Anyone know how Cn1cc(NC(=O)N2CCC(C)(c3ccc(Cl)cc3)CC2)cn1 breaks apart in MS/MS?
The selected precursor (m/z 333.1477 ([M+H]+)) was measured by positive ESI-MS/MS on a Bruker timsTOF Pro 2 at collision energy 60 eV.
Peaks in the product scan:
  69.0452 : 14
  81.0452 : 22
  82.0528 : 15
  96.0561 : 10
  97.0400 : 13
  107.0246 : 8
  109.0280 : 5
  115.0548 : 19
  116.0619 : 22
  124.0510 : 100
  125.0157 : 23
  128.0619 : 5
  129.0702 : 10
  130.0778 : 10
  137.0155 : 8
  139.0315 : 4
  142.0779 : 4
  143.0858 : 9
  151.0314 : 17
  194.0734 : 4
CCS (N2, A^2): 182.0
